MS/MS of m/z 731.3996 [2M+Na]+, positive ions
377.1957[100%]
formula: C20H26N4O2
fragments: 377.1957 C20H26N4NaO2+
instrument: Bruker timsTOF Pro 2
collision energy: 20 eV
ccs: 278.2
